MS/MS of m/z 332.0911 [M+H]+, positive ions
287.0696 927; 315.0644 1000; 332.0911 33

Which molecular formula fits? C15H14ClN5O2. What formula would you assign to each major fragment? 315.0644 C15H12ClN4O2+; 287.0696 C14H12ClN4O+. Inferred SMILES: c1(C)nn(CC(N)=O)c(=O)c2nn(-c3ccccc3Cl)c(C)c12. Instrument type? Orbitrap ID-X. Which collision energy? NCE 15%.
